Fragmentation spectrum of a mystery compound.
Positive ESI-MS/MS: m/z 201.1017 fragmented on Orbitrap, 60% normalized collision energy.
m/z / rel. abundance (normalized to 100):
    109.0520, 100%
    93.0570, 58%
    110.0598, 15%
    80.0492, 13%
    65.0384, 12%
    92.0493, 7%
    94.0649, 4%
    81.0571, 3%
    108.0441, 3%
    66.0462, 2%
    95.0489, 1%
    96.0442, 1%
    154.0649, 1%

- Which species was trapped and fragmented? [M+H]+
- So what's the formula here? C12H12N2O
- Enter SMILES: Oc1ccccc1NCc1ccccn1
